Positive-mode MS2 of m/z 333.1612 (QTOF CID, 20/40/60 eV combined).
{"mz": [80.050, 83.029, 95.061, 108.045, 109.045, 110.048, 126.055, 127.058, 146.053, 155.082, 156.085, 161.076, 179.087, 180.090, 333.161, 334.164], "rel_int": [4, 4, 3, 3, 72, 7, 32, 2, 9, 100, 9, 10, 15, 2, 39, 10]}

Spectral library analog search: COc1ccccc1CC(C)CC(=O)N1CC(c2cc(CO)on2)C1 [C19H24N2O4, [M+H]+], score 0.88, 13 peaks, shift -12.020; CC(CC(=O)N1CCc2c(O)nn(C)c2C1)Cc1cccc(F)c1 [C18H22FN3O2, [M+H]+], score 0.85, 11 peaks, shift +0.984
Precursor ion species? [M+H]+
Molecular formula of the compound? C18H21FN2O3
Total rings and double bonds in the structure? 9
Proposed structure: CC(CC(=O)N1CC(c2cc(CO)on2)C1)Cc1cccc(F)c1
